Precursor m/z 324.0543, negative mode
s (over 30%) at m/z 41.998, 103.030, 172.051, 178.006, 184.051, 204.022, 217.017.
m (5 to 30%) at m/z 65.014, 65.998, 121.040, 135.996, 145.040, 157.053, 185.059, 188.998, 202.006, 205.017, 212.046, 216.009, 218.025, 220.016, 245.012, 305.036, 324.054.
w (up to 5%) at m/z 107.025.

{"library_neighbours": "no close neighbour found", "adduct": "[M-H]-", "neutral_mass": "325.0618", "candidate_formulas": "C17H12ClN3O2 (-0.7 ppm), C14H15NO6S (-1.3 ppm), C11H12F4N3O2P (+3.8 ppm), C14H13ClFN3O3 (-4.2 ppm), C18H7N5O2 (+4.9 ppm); 36 CHNOPSFCl formulas within 5 ppm", "formula": "C17H12ClN3O2", "fragments": "217.017 C11H6ClN2O-, 204.022 C11H7ClNO-, 184.051 C10H6N3O-, 103.030 C6H3N2-, 41.998 CNO-", "diagnostic_ions": "41.998 = cyanate", "smiles": "O=C(NN=Cc1ccc(-c2ccc(Cl)cc2)o1)c1cccnc1", "instrument": "Orbitrap ID-X", "collision_energy": "45% (normalized)"}
